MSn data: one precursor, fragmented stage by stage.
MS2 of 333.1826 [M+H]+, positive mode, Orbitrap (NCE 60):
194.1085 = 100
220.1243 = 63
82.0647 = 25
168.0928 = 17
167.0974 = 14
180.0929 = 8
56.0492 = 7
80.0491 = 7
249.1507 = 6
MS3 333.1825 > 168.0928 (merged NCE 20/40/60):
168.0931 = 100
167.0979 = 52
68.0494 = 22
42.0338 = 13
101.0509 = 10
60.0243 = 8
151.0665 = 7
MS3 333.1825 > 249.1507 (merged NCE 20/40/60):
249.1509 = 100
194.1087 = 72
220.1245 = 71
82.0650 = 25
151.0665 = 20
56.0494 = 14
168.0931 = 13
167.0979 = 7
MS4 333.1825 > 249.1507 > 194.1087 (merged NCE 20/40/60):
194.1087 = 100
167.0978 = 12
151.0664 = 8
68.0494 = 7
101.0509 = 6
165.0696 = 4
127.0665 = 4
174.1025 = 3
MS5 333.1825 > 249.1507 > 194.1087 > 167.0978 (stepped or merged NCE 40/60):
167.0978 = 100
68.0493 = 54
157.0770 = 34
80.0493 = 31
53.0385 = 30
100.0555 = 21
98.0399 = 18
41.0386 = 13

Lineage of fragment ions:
C16H22FN6O+ -(C8H11N3O)-> C8H11FN3+
C16H22FN6O+ -(C3H4N2O)-> C13H18FN4+ -(C3H5N)-> C10H13FN3+ -(CHN)-> C9H12FN2+
1. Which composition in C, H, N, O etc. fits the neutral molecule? C16H21FN6O
2. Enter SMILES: Cc1nnc(CN2CCN(c3nc(C4CC4)nc(C)c3F)CC2)o1
